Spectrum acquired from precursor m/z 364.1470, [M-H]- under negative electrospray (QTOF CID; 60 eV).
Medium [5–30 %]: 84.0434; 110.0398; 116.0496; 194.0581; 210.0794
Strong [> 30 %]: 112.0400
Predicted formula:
C21H20FN3O2
Any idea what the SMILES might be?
CN(Cc1cc2ccccc2[nH]1)C(=O)C1CC(=O)N(c2ccc(F)cc2)C1
